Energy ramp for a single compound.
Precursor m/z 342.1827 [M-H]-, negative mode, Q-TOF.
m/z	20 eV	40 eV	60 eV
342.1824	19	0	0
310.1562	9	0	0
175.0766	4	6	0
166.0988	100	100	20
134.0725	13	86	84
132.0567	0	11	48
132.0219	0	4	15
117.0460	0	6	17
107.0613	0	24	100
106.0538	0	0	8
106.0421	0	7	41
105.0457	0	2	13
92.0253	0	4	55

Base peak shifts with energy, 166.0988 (C8H12N3O-) first, then 107.0613 (C6H7N2-) at the top of the ramp.
1. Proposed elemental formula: C19H25N3O3
2. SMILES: c1cnc(C2CC(OC)CN2C(=O)Cc2cccc(OCCC)c2)[nH]1
